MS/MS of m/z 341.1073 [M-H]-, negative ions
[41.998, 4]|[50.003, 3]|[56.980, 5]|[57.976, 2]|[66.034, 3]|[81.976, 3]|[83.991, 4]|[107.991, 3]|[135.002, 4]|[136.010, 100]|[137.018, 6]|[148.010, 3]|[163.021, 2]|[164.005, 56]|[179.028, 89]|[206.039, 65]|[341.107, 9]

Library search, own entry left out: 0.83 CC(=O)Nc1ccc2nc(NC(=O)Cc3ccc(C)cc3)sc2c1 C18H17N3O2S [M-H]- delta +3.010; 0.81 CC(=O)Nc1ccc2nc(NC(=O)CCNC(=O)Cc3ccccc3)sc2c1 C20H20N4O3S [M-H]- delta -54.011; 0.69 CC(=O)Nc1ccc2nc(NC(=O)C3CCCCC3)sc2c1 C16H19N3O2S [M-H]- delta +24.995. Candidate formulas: C15H20FN2O4P (+0.3 ppm), C17H18N4O2S (-1.4 ppm), C12H21F3N4S2 (-4.1 ppm), C9H17ClF2N8O2 (+4.3 ppm); 36 CHNOPSFCl formulas within 5 ppm. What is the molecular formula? C17H18N4O2S. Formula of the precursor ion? C17H17N4O2S-. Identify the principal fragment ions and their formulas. 206.039 C9H8N3OS-, 179.028 C8H7N2OS-, 50.003 C3N-, 41.998 CNO-. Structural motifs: amide, benzene ring, thiazole. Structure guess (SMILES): C(=O)(CCCn1cccc1)Nc1nc2ccc(NC(C)=O)cc2s1. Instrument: Orbitrap ID-X, MSn scans merged into one pseudo-MS2. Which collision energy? merged NCE 20/40/45/60.
